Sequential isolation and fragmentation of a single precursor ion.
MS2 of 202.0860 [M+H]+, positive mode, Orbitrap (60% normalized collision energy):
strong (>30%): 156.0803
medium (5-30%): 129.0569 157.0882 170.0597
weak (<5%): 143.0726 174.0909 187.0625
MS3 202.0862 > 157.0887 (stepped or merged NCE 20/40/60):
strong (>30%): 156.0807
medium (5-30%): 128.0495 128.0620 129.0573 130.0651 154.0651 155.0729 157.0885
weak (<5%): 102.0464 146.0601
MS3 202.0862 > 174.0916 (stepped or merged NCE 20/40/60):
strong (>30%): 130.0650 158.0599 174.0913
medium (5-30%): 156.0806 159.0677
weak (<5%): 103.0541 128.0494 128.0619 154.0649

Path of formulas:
C12H12NO2+ -(CHO2)-> C11H11N+
C12H12NO2+ -(CO)-> C11H12NO+
FORMULA: C12H11NO2
SMILES: CC(C(=O)O)c1cnc2ccccc2c1
NAME: 2-(quinolin-3-yl)propanoic acid
